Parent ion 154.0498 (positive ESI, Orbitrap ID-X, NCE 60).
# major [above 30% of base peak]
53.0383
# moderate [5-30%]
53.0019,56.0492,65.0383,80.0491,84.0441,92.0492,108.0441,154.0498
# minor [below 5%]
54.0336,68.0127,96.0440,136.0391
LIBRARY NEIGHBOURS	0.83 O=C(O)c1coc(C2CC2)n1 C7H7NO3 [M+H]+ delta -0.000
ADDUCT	[M+H]+
NEUTRAL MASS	153.0426
FORMULA	C7H7NO3
PRECURSOR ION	C7H8NO3+
FRAGMENTS	108.0441 C6H6NO+; 92.0492 C6H6N+; 80.0491 C5H6N+
SMILES	O=C(O)c1c[nH]cc(C)c1=O
